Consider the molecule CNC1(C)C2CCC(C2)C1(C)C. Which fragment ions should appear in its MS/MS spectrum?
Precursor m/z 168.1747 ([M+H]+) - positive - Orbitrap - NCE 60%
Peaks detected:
{41.038, 6}  {53.038, 6}  {55.054, 5}  {67.054, 17}  {79.054, 29}  {81.069, 100}  {95.085, 13}
